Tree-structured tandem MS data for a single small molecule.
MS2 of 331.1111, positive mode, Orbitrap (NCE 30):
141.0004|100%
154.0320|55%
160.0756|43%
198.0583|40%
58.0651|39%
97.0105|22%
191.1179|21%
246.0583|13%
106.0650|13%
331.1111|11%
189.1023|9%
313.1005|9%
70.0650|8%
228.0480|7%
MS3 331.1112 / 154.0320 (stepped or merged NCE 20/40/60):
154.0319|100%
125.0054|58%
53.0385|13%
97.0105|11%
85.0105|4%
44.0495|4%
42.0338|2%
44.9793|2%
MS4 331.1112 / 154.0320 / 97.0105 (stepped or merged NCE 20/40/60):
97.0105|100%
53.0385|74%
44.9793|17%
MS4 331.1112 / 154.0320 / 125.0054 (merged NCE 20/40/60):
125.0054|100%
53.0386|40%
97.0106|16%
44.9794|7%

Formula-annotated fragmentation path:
C17H19N2O3S+, minus C10H11NO2 gives C7H8NOS+, minus C2H3NO gives C5H5S+
C17H19N2O3S+, minus C10H11NO2 gives C7H8NOS+, minus CH3N gives C6H5OS+
{"adduct": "[M+H]+", "formula": "C17H18N2O3S", "smiles": "CN(Cc1ccsc1C(=O)O)C1CCN(c2ccccc2)C1=O", "name": "3-{[methyl(2-oxo-1-phenylpyrrolidin-3-yl)amino]methyl}thiophene-2-carboxylic acid"}
